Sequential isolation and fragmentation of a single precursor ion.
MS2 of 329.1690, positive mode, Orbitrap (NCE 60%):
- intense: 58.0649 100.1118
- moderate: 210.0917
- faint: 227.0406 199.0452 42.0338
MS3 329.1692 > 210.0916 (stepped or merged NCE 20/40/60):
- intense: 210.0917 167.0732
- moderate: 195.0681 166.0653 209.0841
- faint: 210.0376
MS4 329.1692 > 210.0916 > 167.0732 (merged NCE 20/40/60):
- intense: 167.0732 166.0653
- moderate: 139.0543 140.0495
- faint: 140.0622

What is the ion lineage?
C19H25N2OS+ -(C5H13NS)-> C14H12NO+ -(C2H3O)-> C12H9N+
Adduct: [M+H]+
Formula: C19H24N2OS
Smiles: c1c(OC)ccc2c1N(CC(C)CN(C)C)c1ccccc1S2
Name: Levomepromazine
